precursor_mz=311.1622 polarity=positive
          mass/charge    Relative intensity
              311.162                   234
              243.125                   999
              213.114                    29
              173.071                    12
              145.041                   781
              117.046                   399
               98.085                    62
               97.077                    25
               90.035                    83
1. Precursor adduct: [M+H]+
2. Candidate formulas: C13H27O6P (+1.3 ppm), C16H18N6O (+2.3 ppm), C18H27ClS (+8.8 ppm); 33 CHNOPSFCl formulas within 10 ppm
3. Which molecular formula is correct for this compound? C16H18N6O
4. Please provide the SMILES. CN1CCN(C(=O)c2ccn3cncc3c2)CC1c1ncc[nH]1
5. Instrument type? Bruker timsTOF Pro 2
6. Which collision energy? stepped 20/40/60 eV
7. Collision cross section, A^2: 174.7
